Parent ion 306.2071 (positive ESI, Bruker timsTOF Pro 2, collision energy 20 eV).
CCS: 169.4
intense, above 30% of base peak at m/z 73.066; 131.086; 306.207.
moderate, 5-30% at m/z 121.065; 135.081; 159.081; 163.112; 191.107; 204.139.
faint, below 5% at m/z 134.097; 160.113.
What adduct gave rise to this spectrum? [M+H]+. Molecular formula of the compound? C18H27NO3. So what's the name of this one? methyl 2,2-dimethyl-3-{[1-(oxolan-3-yl)ethyl]amino}-3-phenylpropanoate. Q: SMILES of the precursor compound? COC(=O)C(C)(C)C(NC(C)C1CCOC1)c1ccccc1.
